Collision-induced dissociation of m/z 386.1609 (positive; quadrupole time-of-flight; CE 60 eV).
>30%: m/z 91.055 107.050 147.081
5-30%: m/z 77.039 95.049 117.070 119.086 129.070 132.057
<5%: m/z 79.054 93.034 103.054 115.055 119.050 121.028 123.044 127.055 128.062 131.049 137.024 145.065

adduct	[M+H]+
formula	C21H23NO6
smiles	CCOc1cc(C(=O)NC2CCCOc3ccccc32)ccc1OCC(=O)O
name	2-{2-ethoxy-4-[(2,3,4,5-tetrahydro-1-benzoxepin-5-yl)carbamoyl]phenoxy}acetic acid
